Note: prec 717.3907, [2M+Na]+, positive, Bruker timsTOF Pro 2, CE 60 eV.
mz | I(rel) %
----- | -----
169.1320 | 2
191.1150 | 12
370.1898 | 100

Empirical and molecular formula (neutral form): C19H26FN3O2. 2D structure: CC(Cc1ccccc1F)NC(=O)N1CCCC(N2CCCC2=O)C1.
